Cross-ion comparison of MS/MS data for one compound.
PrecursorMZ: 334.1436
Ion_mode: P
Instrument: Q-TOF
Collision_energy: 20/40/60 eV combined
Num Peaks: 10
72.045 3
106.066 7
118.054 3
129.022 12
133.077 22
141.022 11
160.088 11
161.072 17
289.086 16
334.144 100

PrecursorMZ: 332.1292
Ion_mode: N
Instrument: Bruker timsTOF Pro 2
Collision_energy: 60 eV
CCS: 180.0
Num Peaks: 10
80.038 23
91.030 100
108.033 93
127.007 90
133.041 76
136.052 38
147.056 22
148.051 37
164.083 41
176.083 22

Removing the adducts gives 333.1363 from 334.1436 as [M+H]+; 333.1365 from 332.1292 as [M-H]-.
Determine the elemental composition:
C16H20ClN5O
Give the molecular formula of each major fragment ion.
from the [M-H]- precursor, 164.083 C8H10N3O-; 136.052 C6H6N3O-; 133.041 C7H5N2O-; 127.007 C5H4ClN2-; 91.030 C5H3N2-
Give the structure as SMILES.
[nH]1cc(C(=O)N(C)C)c(C2CCCN(c3ccncc3Cl)C2)n1
